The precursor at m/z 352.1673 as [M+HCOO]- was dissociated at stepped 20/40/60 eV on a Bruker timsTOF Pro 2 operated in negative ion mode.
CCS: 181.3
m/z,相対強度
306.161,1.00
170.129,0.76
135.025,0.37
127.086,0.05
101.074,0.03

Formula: C16H22FN3O2
Precursor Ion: C17H23FN3O4-
Fragments: 306.161 C16H21FN3O2-, 170.129 C8H16N3O-, 135.025 C8H4FO-, 127.086 C6H11N2O-
Smiles: NCCNC(=O)C1CCCN(C(=O)Cc2cccc(F)c2)C1
Name: N-(2-aminoethyl)-1-[2-(3-fluorophenyl)acetyl]piperidine-3-carboxamide
